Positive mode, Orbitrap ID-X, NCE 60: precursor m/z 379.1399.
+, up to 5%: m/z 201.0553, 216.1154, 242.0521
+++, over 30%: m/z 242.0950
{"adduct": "[M+H]+", "formula": "C20H18N4O4", "smiles": "O=C(Nc1ccc2c(c1)OCO2)Nc1ccc2nc3n(c(=O)c2c1)CCCC3", "name": "3-(2H-1,3-BENZODIOXOL-5-YL)-1-{11-OXO-6H,7H,8H,9H,11H-PYRIDO[2,1-B]QUINAZOLIN-2-YL}UREA"}
